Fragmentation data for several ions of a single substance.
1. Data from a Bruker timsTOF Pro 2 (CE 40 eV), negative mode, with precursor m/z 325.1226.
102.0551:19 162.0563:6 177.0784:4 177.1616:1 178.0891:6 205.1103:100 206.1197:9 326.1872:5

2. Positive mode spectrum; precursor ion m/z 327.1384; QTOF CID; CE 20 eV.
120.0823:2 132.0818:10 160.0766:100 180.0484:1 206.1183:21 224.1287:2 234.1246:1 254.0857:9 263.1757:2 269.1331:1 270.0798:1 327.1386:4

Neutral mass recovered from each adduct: 326.1299 from 325.1226 as [M-H]-, 326.1311 from 327.1384 as [M+H]+.
FORMULA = C15H22N2O4S
FRAGMENTS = from the [M-H]- precursor, 206.1197 C12H16NO2-, 205.1103 C12H15NO2-, 177.0784 C10H11NO2-, 102.0551 C4H8NO2-
SMILES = CCOCC(=O)Nc1ccc(C)c(S(=O)(=O)NC2CC2)c1C
NAME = N-[3-(cyclopropylsulfamoyl)-2,4-dimethylphenyl]-2-ethoxyacetamide
